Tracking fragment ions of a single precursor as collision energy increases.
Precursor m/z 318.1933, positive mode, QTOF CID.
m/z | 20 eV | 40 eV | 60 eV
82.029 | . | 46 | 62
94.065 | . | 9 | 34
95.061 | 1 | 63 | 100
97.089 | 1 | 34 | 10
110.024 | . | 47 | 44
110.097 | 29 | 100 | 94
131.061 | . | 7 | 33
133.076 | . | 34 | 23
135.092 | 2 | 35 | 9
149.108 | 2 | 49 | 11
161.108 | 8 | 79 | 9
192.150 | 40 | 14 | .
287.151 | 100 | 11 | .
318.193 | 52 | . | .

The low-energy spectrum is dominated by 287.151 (C15H24KN2O+), the high-energy spectrum by 95.061 (C5H7N2+).
What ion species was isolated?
[M+K]+
Which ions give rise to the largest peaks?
287.151 C15H24KN2O+; 192.150 C11H18N3+; 161.108 C10H13N2+; 149.108 C9H13N2+; 135.092 C8H11N2+; 133.076 C8H9N2+; 110.097 C7H12N+; 110.024 C3H7KN2+
Composition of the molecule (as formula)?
C16H29N3O
Proposed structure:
CNC(=O)CN1CCC(NC2CCC3CCC2C3)CC1
